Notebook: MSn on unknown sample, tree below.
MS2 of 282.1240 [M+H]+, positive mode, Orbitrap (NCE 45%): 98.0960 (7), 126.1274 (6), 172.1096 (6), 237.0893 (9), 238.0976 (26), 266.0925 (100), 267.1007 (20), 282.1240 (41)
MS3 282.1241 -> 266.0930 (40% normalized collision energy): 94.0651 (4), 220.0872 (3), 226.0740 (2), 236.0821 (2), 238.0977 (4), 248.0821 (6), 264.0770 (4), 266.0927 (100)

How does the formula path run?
C16H16N3O2+ -(CH4)-> C15H12N3O2+
1. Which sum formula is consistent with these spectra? C16H15N3O2
2. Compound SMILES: c1ccccc1Nc1ncnc2cc(OC)c(OC)cc12
